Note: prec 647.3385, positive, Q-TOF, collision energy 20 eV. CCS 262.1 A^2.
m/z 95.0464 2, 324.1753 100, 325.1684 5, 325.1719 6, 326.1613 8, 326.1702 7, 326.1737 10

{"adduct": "[2M+H]+", "formula": "C16H25N3O2S"}
